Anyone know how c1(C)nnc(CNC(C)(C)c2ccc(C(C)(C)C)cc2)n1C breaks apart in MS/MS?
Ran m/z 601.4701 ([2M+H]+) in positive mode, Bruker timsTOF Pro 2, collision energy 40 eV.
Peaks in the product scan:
127.099 [1000]; 301.238 [121]; 175.149 [96]; 110.071 [49]; 98.071 [39]
